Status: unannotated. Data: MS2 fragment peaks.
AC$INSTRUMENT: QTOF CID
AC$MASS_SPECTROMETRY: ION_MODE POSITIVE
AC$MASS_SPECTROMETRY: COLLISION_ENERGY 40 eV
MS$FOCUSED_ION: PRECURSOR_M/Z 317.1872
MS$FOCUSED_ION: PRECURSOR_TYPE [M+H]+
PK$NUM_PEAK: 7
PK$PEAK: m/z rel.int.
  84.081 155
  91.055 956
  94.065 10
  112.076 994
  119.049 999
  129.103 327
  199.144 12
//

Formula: C18H24N2O3
Smiles: CC(C)C(=O)N1CCC(C(=O)NC2COc3ccccc32)CC1
